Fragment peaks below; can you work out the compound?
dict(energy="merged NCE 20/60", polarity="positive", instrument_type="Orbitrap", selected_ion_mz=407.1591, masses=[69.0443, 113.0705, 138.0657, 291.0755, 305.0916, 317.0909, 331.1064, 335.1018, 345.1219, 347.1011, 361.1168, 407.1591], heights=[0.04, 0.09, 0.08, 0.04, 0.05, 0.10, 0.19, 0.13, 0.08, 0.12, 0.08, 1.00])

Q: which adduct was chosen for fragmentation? [M+H]+. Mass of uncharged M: 406.1520. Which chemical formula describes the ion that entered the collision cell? C18H24ClN6O3+. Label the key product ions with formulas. 361.1168 C16H18ClN6O2+, 347.1011 C15H16ClN6O2+, 345.1219 C16H18ClN6O+, 335.1018 C14H16ClN6O2+, 331.1064 C15H16ClN6O+, 317.0909 C14H14ClN6O+, 305.0916 C13H14ClN6O+, 291.0755 C12H12ClN6O+. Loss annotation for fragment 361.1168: C2H6O. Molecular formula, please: C18H23ClN6O3. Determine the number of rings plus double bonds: 10. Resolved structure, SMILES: COc1ccc(Cl)cc1Nc1nc(N2CCOCC2)nc(N2CCOCC2)n1.
